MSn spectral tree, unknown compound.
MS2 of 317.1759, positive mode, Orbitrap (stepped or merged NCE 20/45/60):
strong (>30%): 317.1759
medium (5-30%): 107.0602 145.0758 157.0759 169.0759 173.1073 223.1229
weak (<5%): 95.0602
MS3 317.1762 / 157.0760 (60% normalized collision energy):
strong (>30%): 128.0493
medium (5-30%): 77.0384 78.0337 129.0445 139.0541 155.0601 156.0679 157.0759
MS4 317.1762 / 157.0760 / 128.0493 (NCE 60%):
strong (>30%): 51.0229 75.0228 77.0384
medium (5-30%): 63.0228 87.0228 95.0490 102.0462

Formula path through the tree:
C20H21N4+, minus C10H12N2 gives C10H9N2+, minus CH3N gives C9H6N+
Question: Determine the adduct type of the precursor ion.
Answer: [M+H]+
Question: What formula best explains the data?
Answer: C20H20N4
Question: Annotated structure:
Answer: c1cccnc1N1CC2CCN(c3nccc4ccccc34)C2C1
Question: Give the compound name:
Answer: 1-[5-(pyridin-2-yl)-octahydropyrrolo[3,4-b]pyrrol-1-yl]isoquinoline
